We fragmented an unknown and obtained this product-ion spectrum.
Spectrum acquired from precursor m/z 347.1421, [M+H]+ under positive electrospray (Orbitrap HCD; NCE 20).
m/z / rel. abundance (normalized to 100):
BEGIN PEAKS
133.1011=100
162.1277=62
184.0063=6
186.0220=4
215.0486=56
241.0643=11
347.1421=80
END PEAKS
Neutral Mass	346.1351
Formula	C18H22N2O3S
Rdbe	9
Groups	amide; benzene ring; pyridine
Smiles	Cc1ccc(C)c(C(C)N(C)C(=O)c2ccc(S(C)(=O)=O)nc2)c1
